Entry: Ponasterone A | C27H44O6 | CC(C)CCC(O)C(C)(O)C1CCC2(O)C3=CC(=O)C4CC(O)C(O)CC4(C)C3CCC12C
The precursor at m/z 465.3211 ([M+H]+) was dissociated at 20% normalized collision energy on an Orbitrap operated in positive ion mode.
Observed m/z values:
Dominant (over 30%): 411.2900 [C27H39O3+], 429.2998 [C27H41O4+], 447.3105 [C27H43O5+], 465.3212 [C27H45O6+]. Intermediate (5 to 30%): 181.1584 [C12H21O+], 249.1484 [C15H21O3+], 283.1693 [C19H23O2+], 295.2056.
